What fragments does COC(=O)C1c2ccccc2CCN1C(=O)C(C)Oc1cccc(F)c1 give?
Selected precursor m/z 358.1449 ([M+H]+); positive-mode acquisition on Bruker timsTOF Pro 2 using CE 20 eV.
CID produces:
BEGIN PEAKS
m/z 132.081 (I 40)
m/z 139.056 (I 14) C8H8FO+
m/z 190.087 (I 2)
m/z 192.103 (I 15)
m/z 218.118 (I 11)
m/z 246.113 (I 3) C14H16NO3+
m/z 270.129 (I 13) C17H17FNO+
m/z 298.125 (I 100) C18H17FNO2+
m/z 326.118 (I 3) C19H17FNO3+
m/z 358.144 (I 13) C20H21FNO4+
END PEAKS
